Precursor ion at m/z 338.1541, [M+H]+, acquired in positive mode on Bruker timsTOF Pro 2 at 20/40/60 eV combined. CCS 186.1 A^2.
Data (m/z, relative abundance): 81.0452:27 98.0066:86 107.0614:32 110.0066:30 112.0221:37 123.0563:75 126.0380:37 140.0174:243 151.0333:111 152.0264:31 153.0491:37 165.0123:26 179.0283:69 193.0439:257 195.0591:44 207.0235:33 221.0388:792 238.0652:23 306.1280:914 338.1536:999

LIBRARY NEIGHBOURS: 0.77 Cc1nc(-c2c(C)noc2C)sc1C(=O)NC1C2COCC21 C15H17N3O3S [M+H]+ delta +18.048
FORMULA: C16H23N3O3S
NEUTRAL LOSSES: CH4O (methanol) to 306.1280
GROUPS: amide; methoxy; thiazole
SMILES: CCC(C)(CNC(=O)c1sc(-c2c(C)noc2C)nc1C)OC
